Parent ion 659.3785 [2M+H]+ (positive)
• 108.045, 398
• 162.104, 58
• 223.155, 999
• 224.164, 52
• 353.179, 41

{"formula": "C17H23N5O2", "smiles": "COCc1n[nH]c(C2CN(C(=O)c3cc[nH]c3C)CC2C2CC2)n1", "instrument": "Bruker timsTOF Pro 2", "collision_energy": "60 eV", "ccs": "262.1"}
